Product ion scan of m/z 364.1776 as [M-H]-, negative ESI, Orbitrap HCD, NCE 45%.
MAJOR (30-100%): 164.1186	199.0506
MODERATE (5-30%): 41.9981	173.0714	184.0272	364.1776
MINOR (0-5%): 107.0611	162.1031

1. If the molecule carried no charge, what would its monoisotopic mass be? 365.1852
2. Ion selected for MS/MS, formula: C20H22N5O2-
3. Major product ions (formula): 199.0506 C11H7N2O2-, 173.0714 C10H9N2O-, 164.1186 C9H14N3-, 41.9981 CNO-
4. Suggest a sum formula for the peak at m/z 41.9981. CNO-
5. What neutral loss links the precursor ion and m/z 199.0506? C9H15N3
6. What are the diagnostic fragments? 41.9981 = cyanate
7. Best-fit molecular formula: C20H23N5O2
8. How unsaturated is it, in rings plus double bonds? 12
9. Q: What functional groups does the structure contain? urea; benzene ring; pyridine; piperidine; pyrazole
10. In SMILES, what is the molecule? Cc1[nH]ncc1C1CCN(C(=O)Nc2ccc3ccc(=O)n(C)c3c2)CC1
